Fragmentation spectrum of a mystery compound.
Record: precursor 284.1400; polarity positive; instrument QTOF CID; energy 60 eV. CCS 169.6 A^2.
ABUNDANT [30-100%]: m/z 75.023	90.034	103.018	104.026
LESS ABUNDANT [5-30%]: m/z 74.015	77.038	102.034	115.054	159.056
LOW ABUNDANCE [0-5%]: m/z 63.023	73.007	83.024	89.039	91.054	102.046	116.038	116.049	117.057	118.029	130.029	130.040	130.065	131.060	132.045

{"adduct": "[M+H]+", "formula": "C16H17N3O2", "smiles": "C=CCN(CC=C)C(=O)c1ccc(-c2nc(C)no2)cc1", "name": "4-(3-methyl-1,2,4-oxadiazol-5-yl)-N,N-bis(prop-2-en-1-yl)benzamide"}
